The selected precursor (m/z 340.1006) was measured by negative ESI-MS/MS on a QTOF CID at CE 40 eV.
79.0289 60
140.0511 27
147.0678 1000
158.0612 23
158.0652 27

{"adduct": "[M+Cl]-", "formula": "C14H19N5OS", "fragments": "147.0678 C7H7N4-; 79.0289 C4H3N2-", "rdbe": "8", "smiles": "Cc1nc2ccc(NC(=O)NCC3(C)CCCS3)cn2n1", "name": "3-{2-methyl-[1,2,4]triazolo[1,5-a]pyridin-6-yl}-1-[(2-methylthiolan-2-yl)methyl]urea"}
